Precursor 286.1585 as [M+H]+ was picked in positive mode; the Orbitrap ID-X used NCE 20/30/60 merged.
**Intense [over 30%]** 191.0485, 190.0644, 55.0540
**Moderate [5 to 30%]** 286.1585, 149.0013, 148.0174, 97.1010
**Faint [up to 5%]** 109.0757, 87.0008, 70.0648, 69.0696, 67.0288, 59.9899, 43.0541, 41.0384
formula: C13H23N3O2S
smiles: S(=O)(=O)(NC1CCCC1(C)C)c1cn(C(C)C)cn1
